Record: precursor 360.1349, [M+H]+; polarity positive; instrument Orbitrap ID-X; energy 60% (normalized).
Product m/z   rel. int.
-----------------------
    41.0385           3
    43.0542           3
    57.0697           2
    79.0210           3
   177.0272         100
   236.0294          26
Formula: C16H20F3N3OS. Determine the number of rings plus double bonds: 7. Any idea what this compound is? Penthiopyrad. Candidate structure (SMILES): C(=O)(Nc1ccsc1C(C)CC(C)C)c1cn(C)nc1C(F)(F)F.
